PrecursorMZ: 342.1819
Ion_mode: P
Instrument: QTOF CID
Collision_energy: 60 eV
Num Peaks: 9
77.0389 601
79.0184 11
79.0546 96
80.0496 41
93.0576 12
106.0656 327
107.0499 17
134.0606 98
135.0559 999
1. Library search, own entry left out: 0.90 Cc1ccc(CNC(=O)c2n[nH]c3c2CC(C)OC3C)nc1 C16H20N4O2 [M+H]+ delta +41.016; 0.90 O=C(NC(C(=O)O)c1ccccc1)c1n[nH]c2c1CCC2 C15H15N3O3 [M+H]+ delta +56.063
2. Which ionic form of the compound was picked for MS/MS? [M+H]+
3. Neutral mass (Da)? 341.1739
4. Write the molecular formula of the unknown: C19H23N3O3
5. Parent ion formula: C19H24N3O3+
6. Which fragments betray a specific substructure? 77.0389 = phenyl
7. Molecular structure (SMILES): Cc1ccc(C(=O)O)cc1NC(=O)c1cc(C2CC2)n(C(C)(C)C)n1
8. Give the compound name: 3-(1-tert-butyl-5-cyclopropyl-1H-pyrazole-3-amido)-4-methylbenzoic acid
